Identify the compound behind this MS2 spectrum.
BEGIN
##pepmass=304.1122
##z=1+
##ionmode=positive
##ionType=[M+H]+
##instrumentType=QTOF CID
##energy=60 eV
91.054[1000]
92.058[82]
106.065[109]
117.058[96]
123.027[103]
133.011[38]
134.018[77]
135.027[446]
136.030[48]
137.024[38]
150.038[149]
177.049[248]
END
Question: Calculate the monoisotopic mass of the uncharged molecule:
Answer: 303.1041
Question: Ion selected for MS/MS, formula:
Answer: C15H18N3O2S+
Question: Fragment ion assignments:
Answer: 177.049 C9H9N2S+
Question: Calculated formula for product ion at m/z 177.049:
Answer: C9H9N2S+
Question: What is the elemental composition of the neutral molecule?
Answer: C15H17N3O2S
Question: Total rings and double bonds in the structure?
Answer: 9
Question: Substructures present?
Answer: urea; benzene ring; thiazole
Question: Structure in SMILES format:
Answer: O=C(Nc1ncc(-c2ccccc2)s1)NC1CCOCC1
Question: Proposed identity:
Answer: 1-(oxan-4-yl)-3-(5-phenyl-1,3-thiazol-2-yl)urea
